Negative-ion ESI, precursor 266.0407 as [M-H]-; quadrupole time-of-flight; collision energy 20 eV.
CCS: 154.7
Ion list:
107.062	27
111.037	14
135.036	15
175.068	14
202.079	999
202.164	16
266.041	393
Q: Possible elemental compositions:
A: C11H10FN3O2S (+0.8 ppm), C7H10FN3O7 (-8.6 ppm), C11H7F2N3O3 (+9.1 ppm); 33 CHNOPSFCl formulas within 10 ppm
Q: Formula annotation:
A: C11H10FN3O2S
Q: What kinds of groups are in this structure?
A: sulfonamide; pyridine; aryl fluoride
Q: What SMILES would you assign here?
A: c1cnc(NS(=O)(=O)c2cncc(F)c2)cc1C
Q: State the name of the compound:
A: 5-fluoro-N-(4-methylpyridin-2-yl)pyridine-3-sulfonamide
